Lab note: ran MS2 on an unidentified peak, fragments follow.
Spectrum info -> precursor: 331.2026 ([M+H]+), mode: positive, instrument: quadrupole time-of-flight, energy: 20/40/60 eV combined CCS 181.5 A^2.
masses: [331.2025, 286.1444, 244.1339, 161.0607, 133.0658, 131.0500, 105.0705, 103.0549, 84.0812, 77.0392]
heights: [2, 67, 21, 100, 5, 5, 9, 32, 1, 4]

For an [M+H]+ ion, the uncharged species has mass 331.2026 - 1.0073 = 330.1953 Da.
25 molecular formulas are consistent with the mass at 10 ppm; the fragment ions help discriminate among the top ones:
C19H26N2O3 +3.0 ppm, 64%
C9H24F2N8O3 +4.2 ppm, 50%
C13H27N6O2P +6.1 ppm, 57%
C12H23FN8O2 +7.6 ppm, 48%
Fragment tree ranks C19H26N2O3 first (+3.0 ppm, RDBE 8).
My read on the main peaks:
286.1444 C17H20NO3+, loss of dimethylamine or ethylamine (C2H7N)
244.1339 C15H18NO2+, loss of C4H9NO
161.0607 C10H9O2+, loss of C9H18N2O
133.0658 C9H9O+, loss of C10H18N2O2
131.0500 C9H7O+, loss of C10H20N2O2
105.0705 C8H9+, loss of C11H18N2O3
103.0549 C8H7+, loss of C11H20N2O3
77.0392 C6H5+, loss of C13H22N2O3; phenyl
Fragment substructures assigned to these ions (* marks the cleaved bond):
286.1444 *C(=O)CC1CCCCN1C(=O)c1cccc2c1CCOC2
244.1339 *C1CCCCN1C(=O)c1cccc2c1CCOC2
161.0607 *C(=O)c1cccc2c1CCOC2
133.0658 *c1cccc2c1CCOC2
Structure: CCNC(=O)CC1CCCCN1C(=O)c1cccc2c1CCOC2 (C19H26N2O3).
